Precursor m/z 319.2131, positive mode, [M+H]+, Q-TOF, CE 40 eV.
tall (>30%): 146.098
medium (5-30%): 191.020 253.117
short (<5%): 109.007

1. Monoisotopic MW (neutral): 318.2056
2. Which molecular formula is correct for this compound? C17H26N4O2
3. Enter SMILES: CC(C)C(=O)NCCNC(=O)N1CCC(Nc2ccccc2)C1
